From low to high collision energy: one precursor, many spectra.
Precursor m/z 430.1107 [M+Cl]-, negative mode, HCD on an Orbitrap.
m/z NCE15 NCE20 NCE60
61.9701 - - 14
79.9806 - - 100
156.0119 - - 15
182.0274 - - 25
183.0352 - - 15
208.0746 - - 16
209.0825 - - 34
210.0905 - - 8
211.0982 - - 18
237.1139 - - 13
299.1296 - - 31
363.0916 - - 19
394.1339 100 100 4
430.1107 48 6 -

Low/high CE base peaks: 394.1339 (C20H20N5O2S-) / 79.9806 (H2NO2S-).
{"fragments": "394.1339 C20H20N5O2S-; 363.0916 C19H15N4O2S-; 299.1296 C19H15N4-; 237.1139 C14H13N4-; 211.0982 C12H11N4-; 209.0825 C12H9N4-; 208.0746 C12H8N4-; 79.9806 H2NO2S-", "formula": "C20H21N5O2S", "smiles": "CC(Nc1nc(-c2cccnc2)nc2c1CCC2)c1cccc(S(N)(=O)=O)c1"}
